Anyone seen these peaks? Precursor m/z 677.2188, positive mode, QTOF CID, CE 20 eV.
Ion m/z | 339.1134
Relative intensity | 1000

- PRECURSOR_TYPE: [2M+H]+
- What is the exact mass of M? 338.1049
- Which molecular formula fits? C14H18N4O4S
